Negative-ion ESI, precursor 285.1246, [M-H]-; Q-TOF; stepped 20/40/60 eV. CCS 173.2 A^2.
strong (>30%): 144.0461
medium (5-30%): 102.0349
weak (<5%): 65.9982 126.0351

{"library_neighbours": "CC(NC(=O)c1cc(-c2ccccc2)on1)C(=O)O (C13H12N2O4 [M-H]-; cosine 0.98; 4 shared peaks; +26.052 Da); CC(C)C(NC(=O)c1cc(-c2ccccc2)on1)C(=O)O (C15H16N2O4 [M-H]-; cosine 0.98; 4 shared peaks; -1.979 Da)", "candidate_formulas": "C16H18N2O3 (+0.5 ppm), C10H24Cl2N4O (-2.9 ppm), C10H19N6O2P (+4.1 ppm), C7H23N6O2PS (-7.7 ppm); 32 CHNOPSFCl formulas within 10 ppm", "formula": "C16H18N2O3", "fragments": "144.0461 C9H6NO-, 126.0351 C9H4N-, 65.9982 C3NO-", "groups": "carboxylic acid, tertiary amine, benzene ring, pyrrolidine", "smiles": "CC1(C(=O)O)CCCN1Cc1cc(-c2ccccc2)on1"}
